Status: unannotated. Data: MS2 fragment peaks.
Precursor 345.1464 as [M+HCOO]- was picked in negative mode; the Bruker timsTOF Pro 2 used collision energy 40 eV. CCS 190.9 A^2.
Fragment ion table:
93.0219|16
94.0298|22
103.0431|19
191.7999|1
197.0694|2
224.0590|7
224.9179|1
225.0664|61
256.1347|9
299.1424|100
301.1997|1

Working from [M+HCOO]-: M = 345.1464 - 44.9982 = 300.1482 Da.
Of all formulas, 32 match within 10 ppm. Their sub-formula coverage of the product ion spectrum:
C17H20N2O3 +2.7 ppm, 98%
C12H21ClN6O +5.5 ppm, 98%
C15H17FN6 -5.6 ppm, 98%
Both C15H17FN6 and C17H20N2O3 rationalize the MS/MS pattern to the same extent, and the correct formula is C17H20N2O3 (+2.7 ppm, RDBE 9).
Annotated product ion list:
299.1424 C17H19N2O3-, loss of formic acid from the adduct (CH2O2)
225.0664 C13H9N2O2-, loss of C5H12O3
103.0431 C7H5N-, loss of C11H16NO5
94.0298 C5H4NO-, loss of C13H17NO4
93.0219 C5H3NO-, loss of C13H18NO4
Result: N-{4-[(tert-butoxy)methyl]phenyl}-2-oxo-1,2-dihydropyridine-4-carboxamide | C17H20N2O3 | CC(C)(C)OCc1ccc(NC(=O)c2cc[nH]c(=O)c2)cc1
